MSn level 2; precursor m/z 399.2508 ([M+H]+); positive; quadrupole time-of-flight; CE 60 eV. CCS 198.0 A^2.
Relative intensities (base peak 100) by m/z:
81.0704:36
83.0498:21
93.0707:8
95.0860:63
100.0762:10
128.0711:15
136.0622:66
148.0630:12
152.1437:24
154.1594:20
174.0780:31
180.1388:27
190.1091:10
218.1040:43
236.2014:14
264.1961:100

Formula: C21H30N6O2
Smiles: Nc1ncnc2c1ncn2CC1CCC(C(=O)N2CCCC3(CCCCC3)C2)O1
Name: rac-9-{[(2R,5S)-5-{2-azaspiro[5.5]undecane-2-carbonyl}oxolan-2-yl]methyl}-9H-purin-6-amine
